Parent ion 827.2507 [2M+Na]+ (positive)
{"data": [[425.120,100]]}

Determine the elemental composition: C20H17F3N4O2. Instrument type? Bruker timsTOF Pro 2. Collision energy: 20 eV. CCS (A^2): 275.4.
